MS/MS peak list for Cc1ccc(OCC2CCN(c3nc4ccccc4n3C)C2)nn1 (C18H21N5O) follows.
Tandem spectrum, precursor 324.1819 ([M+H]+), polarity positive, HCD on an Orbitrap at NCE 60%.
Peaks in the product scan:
LARGE [above 30% of base peak]: [160.0867 [C9H10N3+], 214.1338 [C13H16N3+]]
MEDIUM [5-30%]: [100.1120, 184.0869 [C11H10N3+], 186.1024 [C11H12N3+]]
SMALL [below 5%]: [55.0541 [C4H7+], 106.0288 [C6H4NO+], 132.0681 [C8H8N2+]]
